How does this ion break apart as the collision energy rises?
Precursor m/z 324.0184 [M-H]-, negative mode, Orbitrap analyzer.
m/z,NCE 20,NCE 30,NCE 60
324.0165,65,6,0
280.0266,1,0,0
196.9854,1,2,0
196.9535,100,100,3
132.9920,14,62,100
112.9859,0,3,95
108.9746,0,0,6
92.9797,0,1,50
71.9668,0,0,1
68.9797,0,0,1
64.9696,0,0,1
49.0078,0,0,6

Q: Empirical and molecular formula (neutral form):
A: C11H13F2NO4S2
Q: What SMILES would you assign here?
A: O=C(O)C1CCCCN1S(=O)(=O)c1cscc1C(F)F
